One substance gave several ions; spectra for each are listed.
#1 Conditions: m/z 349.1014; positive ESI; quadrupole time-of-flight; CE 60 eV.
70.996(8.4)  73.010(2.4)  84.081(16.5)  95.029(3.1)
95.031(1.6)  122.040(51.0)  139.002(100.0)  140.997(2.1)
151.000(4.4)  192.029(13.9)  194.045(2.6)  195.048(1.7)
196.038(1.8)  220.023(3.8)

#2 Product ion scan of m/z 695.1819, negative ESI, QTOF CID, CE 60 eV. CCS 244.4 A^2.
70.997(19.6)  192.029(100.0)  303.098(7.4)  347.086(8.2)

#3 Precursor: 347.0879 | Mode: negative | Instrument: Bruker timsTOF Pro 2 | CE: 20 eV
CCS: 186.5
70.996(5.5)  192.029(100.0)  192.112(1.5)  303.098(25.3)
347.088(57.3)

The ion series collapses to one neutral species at 348.0941 from 349.1014 as [M+H]+; 348.0946 from 695.1819 as [2M-H]-; 348.0952 from 347.0879 as [M-H]-.
Q: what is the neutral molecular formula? C17H17FN2O3S. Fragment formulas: from the [M-H]- precursor, 303.098 C16H16FN2OS-; 192.029 C10H7FNS-. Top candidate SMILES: Cc1nc(-c2ccc(F)cc2)sc1C(=O)N1CCCC(C(=O)O)C1.
